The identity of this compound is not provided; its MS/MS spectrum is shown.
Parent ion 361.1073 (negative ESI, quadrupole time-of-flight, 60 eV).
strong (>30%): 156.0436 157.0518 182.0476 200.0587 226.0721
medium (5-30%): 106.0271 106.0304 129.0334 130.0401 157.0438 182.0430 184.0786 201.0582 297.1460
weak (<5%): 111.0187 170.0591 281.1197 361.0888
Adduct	[M-H]-
Formula	C15H18N6O3S
Smiles	C1CN(C)CCC1NC(=O)c1ccc2c(c1)S(=O)(=O)Nc1ncnn1-2
